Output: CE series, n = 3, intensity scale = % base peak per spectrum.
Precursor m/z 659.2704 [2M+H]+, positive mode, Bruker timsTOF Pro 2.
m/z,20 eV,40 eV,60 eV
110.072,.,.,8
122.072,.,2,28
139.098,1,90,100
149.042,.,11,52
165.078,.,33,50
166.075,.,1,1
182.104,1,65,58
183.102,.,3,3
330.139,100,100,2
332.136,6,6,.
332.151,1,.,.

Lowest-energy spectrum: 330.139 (C16H20N5OS+) on top. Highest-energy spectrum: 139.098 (C6H11N4+) on top.
{"formula": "C16H19N5OS", "smiles": "O=C(NCc1nnc2n1CCC2)NC1CCSc2ccccc21"}
